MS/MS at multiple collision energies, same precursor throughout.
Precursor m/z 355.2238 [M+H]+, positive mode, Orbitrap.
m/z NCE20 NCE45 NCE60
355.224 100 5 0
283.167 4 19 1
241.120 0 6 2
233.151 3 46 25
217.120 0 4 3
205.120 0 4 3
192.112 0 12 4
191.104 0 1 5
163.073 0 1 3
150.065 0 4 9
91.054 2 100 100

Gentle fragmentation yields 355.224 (C19H27N6O+) as the main ion, while stronger fragmentation makes 91.054 (C7H7+) the main ion.
FRAGMENTS	283.167 C15H19N6+; 233.151 C11H17N6+; 91.054 C7H7+
FORMULA	C19H26N6O
SMILES	CCCn1cnc2c(NCc3ccccc3)nc(NC(CC)CO)nc21
NAME	Ca2+ channel agonist 1
